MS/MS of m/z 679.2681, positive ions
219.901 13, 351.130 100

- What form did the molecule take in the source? [2M+Na]+
- Formula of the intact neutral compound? C16H19F3N2O2
- Instrument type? Bruker timsTOF Pro 2
- Energy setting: 60 eV
- CCS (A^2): 244.8
